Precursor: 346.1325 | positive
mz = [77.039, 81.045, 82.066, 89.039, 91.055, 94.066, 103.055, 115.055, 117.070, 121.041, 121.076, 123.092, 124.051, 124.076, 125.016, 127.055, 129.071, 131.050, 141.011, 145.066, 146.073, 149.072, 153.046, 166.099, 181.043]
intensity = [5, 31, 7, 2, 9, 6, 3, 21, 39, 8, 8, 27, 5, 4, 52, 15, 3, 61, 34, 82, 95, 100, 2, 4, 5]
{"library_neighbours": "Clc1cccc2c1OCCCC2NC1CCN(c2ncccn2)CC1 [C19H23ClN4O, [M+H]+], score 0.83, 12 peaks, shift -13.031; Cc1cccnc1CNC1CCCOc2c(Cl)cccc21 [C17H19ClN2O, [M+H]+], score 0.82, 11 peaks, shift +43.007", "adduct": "[M+H]+", "formula": "C18H20ClN3O2", "smiles": "O=C(NC1CCCOc2c(Cl)cccc21)c1cnn2c1CCCC2", "name": "N-(9-chloro-2,3,4,5-tetrahydro-1-benzoxepin-5-yl)-4H,5H,6H,7H-pyrazolo[1,5-a]pyridine-3-carboxamide", "instrument": "Bruker timsTOF Pro 2", "collision_energy": "60 eV", "ccs": "184.3"}
